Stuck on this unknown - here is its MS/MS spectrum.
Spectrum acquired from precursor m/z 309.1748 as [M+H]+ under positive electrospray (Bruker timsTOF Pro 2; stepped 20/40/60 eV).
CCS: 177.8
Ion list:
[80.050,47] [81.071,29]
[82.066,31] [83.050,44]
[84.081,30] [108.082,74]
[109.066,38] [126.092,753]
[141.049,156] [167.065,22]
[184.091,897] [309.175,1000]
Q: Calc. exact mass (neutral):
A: 308.1671
Q: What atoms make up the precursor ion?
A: C15H25N4OS+
Q: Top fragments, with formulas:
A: 184.091 C8H14N3S+, 141.049 C6H9N2S+, 126.092 C7H12NO+, 108.082 C7H10N+, 80.050 C5H6N+
Q: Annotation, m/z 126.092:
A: C7H12NO+
Q: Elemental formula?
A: C15H24N4OS
Q: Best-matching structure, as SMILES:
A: c1(N2CCN(C(=O)CC3CCCNC3)CC2)ncc(C)s1
